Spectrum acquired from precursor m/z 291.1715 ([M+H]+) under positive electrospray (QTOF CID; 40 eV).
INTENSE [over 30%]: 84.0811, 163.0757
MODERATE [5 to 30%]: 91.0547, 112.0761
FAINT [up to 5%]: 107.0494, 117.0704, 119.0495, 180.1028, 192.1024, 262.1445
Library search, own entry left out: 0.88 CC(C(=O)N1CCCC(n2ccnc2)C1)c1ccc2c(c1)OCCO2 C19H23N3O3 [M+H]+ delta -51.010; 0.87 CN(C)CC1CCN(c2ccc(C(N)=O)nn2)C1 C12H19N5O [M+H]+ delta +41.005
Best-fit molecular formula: C16H22N2O3
Interpreted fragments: 163.0757 C10H11O2+, 119.0495 C8H7O+, 112.0761 C6H10NO+, 91.0547 C7H7+, 84.0811 C5H10N+
Are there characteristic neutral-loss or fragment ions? 91.0547 = benzyl/tropylium, 84.0811 = tetrahydropyridinium (piperidine type)
Record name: N-[2-(2,3-dihydro-1,4-benzodioxin-6-yl)ethyl]piperidine-3-carboxamide
Canonical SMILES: O=C(NCCc1ccc2c(c1)OCCO2)C1CCCNC1
